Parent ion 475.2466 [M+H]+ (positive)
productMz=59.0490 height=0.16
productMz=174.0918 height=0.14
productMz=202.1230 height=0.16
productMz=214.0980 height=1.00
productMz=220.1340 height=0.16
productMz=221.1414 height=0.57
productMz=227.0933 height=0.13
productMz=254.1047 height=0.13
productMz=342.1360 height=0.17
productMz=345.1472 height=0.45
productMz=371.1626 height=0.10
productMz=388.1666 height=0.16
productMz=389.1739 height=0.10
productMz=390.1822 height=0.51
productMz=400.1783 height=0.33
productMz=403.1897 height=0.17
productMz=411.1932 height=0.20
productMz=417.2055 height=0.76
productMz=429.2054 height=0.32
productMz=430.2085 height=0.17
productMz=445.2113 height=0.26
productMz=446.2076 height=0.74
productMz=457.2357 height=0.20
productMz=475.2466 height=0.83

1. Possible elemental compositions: C26H30N6O3 (+2.9 ppm), C19H39FN2O8S (-3.8 ppm), C23H34ClF3N4O (+4.2 ppm), C17H33F3N6O6 (-4.3 ppm), C14H36FN10O3PS (-4.4 ppm); 91 CHNOPSFCl formulas within 5 ppm
2. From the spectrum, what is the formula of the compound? C26H30N6O3
3. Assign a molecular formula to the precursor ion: C26H31N6O3+
4. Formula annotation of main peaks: 446.2076 C24H26N6O3+; 445.2113 C25H27N5O3+; 429.2054 C24H25N6O2+; 417.2055 C23H25N6O2+; 411.1932 C24H23N6O+; 400.1783 C23H22N5O2+; 221.1414 C13H19NO2+; 214.0980 C12H12N3O+
5. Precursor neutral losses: C2H6O (ethanol) to 429.2054
6. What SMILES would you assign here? CCOc1cc(N2CCC(O)CC2)ccc1Nc1ncc2c(n1)N(C)c1ccccc1C(=O)N2C
7. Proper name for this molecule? XMD8-92
8. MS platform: Orbitrap ID-X
9. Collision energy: NCE 45
